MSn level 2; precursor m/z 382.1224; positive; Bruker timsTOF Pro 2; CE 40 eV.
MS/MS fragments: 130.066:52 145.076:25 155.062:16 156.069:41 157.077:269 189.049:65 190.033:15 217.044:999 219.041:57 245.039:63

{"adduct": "[M+H]+", "neutral_mass": "381.1147", "precursor_ion": "C20H20N3O3S+", "fragments": "217.044 C11H9N2OS+, 189.049 C10H9N2S+, 130.066 C9H8N+", "formula": "C20H19N3O3S", "rdbe": "13", "groups": "amide, thioether, benzene ring", "smiles": "c1ccccc1-n1ccnc(SCC(=O)Nc2ccc(OCC)cc2)c1=O"}
